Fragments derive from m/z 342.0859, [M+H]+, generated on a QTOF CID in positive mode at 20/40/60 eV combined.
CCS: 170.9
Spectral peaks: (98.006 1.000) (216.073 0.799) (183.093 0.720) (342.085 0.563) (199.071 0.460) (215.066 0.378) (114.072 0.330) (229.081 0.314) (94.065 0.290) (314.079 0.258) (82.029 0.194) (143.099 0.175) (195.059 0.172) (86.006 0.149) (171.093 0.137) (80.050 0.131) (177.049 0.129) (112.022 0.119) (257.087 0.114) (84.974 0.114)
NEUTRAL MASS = 341.0780
FRAGMENTS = 215.066 C9H12FN2OS+, 199.071 C9H12FN2S+, 98.006 C4H4NS+
FORMULA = C13H16FN5OS2
SMILES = CN(CC1CC(F)CN1Cc1nccs1)C(=O)c1cnns1
